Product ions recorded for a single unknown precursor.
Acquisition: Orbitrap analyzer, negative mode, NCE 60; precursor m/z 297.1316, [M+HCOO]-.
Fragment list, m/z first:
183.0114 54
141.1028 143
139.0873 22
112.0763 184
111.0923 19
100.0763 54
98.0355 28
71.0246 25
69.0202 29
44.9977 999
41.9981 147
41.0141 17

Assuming [M+HCOO]-, subtracting the adduct gives 297.1316 - 44.9982 = 252.1334 Da for the neutral.
Against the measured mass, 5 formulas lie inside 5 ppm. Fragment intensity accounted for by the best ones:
C10H16N6O2 -0.3 ppm, 97%
C12H19F3O2 -1.3 ppm, 60%
C10H24N2OS2 +1.6 ppm, 92%
C7H17FN6O3 -4.8 ppm, 97%
Parsimony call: C10H16N6O2 (-0.3 ppm, RDBE 6) beats C7H17FN6O3, which covers the fragments equally but needs more heteroatom kinds.
MS2 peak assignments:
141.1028 C7H13N2O-, loss of C4H4N4O3
112.0763 C6H10NO-, loss of C5H7N5O3
100.0763 C5H10NO-, loss of C6H7N5O3
41.9981 CNO-, loss of C10H17N5O3; cyanate
Product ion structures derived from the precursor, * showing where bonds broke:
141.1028 *N1CCNC(=O)C1C(C)C
112.0763 *CNC(=O)C(*)C(C)C
100.0763 *NC(=O)C(*)C(C)C
With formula C10H16N6O2, the structure that explains the spectrum is N1CCN(C(=O)Cn2cnnn2)C(C(C)C)C1=O.
